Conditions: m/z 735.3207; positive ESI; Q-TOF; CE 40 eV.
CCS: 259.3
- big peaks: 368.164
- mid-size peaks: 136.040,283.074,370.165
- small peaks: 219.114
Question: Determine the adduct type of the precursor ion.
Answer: [2M+H]+
Question: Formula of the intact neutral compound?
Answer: C17H25N3O4S
Question: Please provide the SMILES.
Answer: c1(C(=O)N2CCCC(S(=O)(=O)NC3CCCC3)C2)ccc(OC)nc1
Question: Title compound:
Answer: N-cyclopentyl-1-(6-methoxypyridine-3-carbonyl)piperidine-3-sulfonamide
